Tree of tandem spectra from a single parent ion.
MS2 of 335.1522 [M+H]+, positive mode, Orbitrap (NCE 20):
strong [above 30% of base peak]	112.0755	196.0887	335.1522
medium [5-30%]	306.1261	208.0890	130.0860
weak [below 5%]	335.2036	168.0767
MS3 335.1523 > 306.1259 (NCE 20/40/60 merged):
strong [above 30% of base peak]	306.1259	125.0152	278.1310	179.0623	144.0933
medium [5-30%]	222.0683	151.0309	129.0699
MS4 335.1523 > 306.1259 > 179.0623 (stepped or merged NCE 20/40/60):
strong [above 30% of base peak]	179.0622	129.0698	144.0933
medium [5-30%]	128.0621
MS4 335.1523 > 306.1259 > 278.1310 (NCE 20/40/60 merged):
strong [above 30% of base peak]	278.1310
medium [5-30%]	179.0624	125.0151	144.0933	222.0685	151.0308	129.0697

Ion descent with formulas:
C18H24ClN2O2+ -(CH3N)-> C17H21ClNO2+ -(C6H9NO2)-> C11H12Cl+
C18H24ClN2O2+ -(CH3N)-> C17H21ClNO2+ -(CO)-> C16H21ClNO+
Q: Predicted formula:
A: C18H23ClN2O2
Q: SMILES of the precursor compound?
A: CC1(C(=O)N2CCC(c3cccc(Cl)c3)CC2)CCC(=O)NC1
